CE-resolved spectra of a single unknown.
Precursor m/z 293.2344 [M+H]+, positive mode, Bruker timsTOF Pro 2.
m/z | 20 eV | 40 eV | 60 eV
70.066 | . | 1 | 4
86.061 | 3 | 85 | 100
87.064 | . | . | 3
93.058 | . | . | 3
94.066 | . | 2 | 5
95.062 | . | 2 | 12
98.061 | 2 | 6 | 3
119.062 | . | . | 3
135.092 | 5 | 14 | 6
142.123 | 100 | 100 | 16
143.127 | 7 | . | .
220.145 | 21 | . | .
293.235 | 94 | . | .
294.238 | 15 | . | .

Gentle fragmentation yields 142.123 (C8H16NO+) as the main ion, while stronger fragmentation makes 86.061 (C4H8NO+) the main ion.
formula: C16H28N4O
smiles: CC(C)CNC(=O)CCCN1CCC(c2cnn(C)c2)C1
